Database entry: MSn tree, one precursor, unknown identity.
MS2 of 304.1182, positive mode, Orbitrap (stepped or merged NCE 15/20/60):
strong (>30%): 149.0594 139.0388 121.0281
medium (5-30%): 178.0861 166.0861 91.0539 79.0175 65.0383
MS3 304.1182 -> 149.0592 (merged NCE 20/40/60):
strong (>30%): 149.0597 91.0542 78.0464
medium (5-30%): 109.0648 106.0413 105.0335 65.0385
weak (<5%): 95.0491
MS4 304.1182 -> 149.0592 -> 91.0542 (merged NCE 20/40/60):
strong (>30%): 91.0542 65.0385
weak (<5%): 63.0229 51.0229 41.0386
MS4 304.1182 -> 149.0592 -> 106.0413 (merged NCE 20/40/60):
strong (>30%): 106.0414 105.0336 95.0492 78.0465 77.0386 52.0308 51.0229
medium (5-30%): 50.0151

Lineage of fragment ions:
C16H18NO5+ -(C7H9NO3)-> C9H9O2+ -(C2H2O2)-> C7H7+
C16H18NO5+ -(C7H9NO3)-> C9H9O2+ -(C2H3O)-> C7H6O+
1. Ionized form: [M+H]+
2. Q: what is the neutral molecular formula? C16H17NO5
3. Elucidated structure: COc1ccc(C)cc1C(=O)NCc1cc(C(=O)O)c(C)o1
